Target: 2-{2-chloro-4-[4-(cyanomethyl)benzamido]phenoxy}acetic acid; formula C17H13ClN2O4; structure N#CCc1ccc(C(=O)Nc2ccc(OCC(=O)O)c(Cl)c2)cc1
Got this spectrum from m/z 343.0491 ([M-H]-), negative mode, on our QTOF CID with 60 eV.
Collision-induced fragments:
m/z 167.9833[15] | 140.9991[10] | 140.9958[4] | 117.0590[4] | 116.0509[100].
Collision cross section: 170.1
